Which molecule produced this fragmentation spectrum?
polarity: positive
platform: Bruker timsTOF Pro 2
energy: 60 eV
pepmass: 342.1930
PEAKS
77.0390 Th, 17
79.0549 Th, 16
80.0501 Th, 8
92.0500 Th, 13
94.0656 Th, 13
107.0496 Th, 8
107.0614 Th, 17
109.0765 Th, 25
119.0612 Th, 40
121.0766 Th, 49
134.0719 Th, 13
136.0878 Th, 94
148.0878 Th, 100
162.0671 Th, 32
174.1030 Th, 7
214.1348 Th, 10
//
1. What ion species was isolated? [M+H]+
2. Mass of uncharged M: 341.1852
3. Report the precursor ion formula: C18H24N5O2+
4. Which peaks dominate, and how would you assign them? 148.0878 C8H10N3+; 136.0878 C7H10N3+; 121.0766 C7H9N2+
5. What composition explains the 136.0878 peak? C7H10N3+
6. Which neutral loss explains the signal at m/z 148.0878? C10H14N2O2
7. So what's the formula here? C18H23N5O2
8. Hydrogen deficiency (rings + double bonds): 10
9. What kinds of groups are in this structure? alcohol, aniline nitrogen, pyrimidine
10. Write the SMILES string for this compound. OC1CC(c2nc(C3CC3)no2)CC1CNc1ncnc2c1CCC2
